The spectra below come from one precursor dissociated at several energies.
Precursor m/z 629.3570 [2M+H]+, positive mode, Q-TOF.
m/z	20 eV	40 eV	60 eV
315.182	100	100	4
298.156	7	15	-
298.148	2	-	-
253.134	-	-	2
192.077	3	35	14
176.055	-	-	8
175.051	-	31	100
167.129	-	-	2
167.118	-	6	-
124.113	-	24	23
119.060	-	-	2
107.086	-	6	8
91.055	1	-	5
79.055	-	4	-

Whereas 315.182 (C17H23N4O2+) is the most intense fragment under gentle conditions, 175.051 (C9H7N2O2+) prevails under harsh ones.
{"formula": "C17H22N4O2", "smiles": "Cn1cc(-c2ccoc2C(=O)NC2CCC3(CC2)CC3N)cn1"}
